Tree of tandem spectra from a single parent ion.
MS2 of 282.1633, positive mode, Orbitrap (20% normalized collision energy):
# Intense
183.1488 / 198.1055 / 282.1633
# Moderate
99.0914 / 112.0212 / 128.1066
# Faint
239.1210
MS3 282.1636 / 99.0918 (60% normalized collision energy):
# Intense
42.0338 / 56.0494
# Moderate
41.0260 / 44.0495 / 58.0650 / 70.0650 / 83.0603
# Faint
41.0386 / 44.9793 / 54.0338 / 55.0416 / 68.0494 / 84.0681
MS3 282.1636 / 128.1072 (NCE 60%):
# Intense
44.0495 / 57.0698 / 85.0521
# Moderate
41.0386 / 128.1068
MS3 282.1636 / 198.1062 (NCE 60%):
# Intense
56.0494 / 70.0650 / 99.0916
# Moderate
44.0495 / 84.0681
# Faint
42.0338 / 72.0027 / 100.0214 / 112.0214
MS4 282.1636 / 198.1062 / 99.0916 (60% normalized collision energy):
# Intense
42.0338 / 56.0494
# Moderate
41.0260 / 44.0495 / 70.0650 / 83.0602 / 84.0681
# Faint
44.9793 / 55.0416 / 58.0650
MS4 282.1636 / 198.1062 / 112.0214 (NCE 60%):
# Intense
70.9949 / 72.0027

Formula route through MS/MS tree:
C14H24N3OS+, minus C9H13NOS gives C5H11N2+
C14H24N3OS+, minus C7H10N2S gives C7H14NO+
C14H24N3OS+, minus C5H8O gives C9H16N3S+, minus C4H5NS gives C5H11N2+
C14H24N3OS+, minus C5H8O gives C9H16N3S+, minus C4H10N2 gives C5H6NS+
{"adduct": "[M+H]+", "formula": "C14H23N3OS", "smiles": "CCCCC(=O)N1CCN(Cc2nc(C)cs2)CC1"}
